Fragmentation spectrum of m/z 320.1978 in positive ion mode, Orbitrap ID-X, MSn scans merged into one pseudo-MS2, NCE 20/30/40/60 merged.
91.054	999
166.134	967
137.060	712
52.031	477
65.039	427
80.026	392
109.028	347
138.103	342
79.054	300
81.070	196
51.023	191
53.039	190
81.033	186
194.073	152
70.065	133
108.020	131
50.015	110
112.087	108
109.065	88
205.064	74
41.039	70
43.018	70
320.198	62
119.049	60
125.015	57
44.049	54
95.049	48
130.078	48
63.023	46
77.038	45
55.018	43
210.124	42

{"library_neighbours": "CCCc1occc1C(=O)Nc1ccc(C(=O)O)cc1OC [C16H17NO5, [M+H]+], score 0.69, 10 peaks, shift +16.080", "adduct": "[M+H]+", "neutral_mass": "319.1896", "candidate_formulas": "C14H26FN3O4 (-0.7 ppm), C10H25N9OS (+0.8 ppm), C15H30NO4P (-2.3 ppm), C16H30ClNO3 (-2.8 ppm), C17H25N3O3 (+2.9 ppm); 7 CHNOPSFCl formulas within 5 ppm", "formula": "C17H25N3O3", "fragments": "166.134 C9H16N3+; 137.060 C8H9O2+; 91.054 C7H7+", "smiles": "CCCc1occc1C(=O)N1CCC(N2CCCNC2=O)CC1"}
